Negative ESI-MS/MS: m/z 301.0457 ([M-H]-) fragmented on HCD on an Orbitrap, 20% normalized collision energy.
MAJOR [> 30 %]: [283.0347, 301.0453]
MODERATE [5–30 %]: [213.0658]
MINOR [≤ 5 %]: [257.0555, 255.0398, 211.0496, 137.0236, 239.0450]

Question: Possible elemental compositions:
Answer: C10H14F4N2S2 (-1.6 ppm), C14H10N2O6 (-3.0 ppm), C8H15ClN2O8 (+4.2 ppm), C14H16ClFO2S (-4.6 ppm); 29 CHNOPSFCl formulas within 5 ppm
Question: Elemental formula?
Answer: C14H10N2O6
Question: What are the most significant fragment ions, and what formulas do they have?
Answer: 283.0347 C14H7N2O5-; 213.0658 C12H9N2O2-
Question: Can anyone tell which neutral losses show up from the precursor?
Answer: H2O (water) to 283.0347
Question: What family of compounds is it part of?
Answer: Organoheterocyclic compounds > Azobenzenes
Question: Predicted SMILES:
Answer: O=C(O)c1cc(N=Nc2ccc(O)c(C(=O)O)c2)ccc1O
Question: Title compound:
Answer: Olsalazine
